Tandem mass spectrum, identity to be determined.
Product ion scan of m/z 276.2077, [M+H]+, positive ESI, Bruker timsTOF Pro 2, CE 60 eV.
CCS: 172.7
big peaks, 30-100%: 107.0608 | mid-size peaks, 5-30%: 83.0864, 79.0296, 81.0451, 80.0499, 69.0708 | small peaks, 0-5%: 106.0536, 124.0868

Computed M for [M+H]+: 276.2077 - 1.0073 = 275.2004
10 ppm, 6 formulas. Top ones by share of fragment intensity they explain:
C16H25N3O +2.4 ppm, 100%
C14H30NO2P -3.6 ppm, 95%
C15H30ClNO -4.2 ppm, 87%
C9H22FN9 +8.0 ppm, 33%
Preferred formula C16H25N3O -- +2.4 ppm, RDBE 6, strongest fragment support.
The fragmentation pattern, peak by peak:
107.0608 C6H7N2+, loss of C10H19NO
106.0536 C6H6N2+, loss of C10H20NO
83.0864 C6H11+, loss of C10H15N3O
81.0451 C4H5N2+, loss of C12H21NO
80.0499 C5H6N+, loss of C11H20N2O
79.0296 C4H3N2+, loss of C12H23NO
69.0708 C5H9+, loss of C11H17N3O
Observed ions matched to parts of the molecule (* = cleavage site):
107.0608 *C(C)c1cnccn1
106.0536 *C(C)c1cnccn1
83.0864 *C(C)CC(*)(C)C
81.0451 *c1cnccn1
The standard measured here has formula C16H25N3O and structure CC1CC(C(=O)NC(C)c2cnccn2)CC(C)(C)C1.
